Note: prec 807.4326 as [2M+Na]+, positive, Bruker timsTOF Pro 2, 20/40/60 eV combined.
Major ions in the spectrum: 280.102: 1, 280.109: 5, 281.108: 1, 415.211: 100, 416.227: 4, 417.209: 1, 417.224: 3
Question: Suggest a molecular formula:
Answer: C23H28N4O2
Question: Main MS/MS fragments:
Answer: 415.211 C23H28N4NaO2+
Question: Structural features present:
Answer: amide, tertiary amine, benzene ring, pyrazole
Question: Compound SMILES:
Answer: Cc1ccc(CN(C)CCC(=O)Nc2c(C)n(C)n(-c3ccccc3)c2=O)cc1
Question: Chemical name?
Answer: N-(1,5-dimethyl-3-oxo-2-phenyl-2,3-dihydro-1H-pyrazol-4-yl)-3-{methyl[(4-methylphenyl)methyl]amino}propanamide
